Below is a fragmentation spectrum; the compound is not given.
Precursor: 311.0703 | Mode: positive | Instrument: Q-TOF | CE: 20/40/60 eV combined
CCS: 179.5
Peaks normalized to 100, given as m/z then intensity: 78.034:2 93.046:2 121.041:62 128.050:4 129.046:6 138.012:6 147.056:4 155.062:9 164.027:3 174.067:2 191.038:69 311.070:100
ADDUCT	[M+H]+
FORMULA	C16H11ClN4O
SMILES	O=C(Nc1cccnc1)c1ccnc(-c2ccc(Cl)cc2)n1
